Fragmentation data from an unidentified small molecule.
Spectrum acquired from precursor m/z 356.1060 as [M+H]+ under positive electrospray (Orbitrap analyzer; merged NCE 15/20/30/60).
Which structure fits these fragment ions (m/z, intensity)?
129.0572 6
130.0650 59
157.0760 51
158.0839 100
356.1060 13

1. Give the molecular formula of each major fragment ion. 158.0839 C10H10N2+; 157.0760 C10H9N2+; 130.0650 C9H8N+; 129.0572 C9H7N+
2. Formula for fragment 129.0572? C9H7N+
3. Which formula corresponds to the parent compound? C18H17N3O3S
4. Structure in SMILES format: c1(S(=O)(=O)N(C)c2cccc3cccnc23)ccc(C(=O)NC)cc1
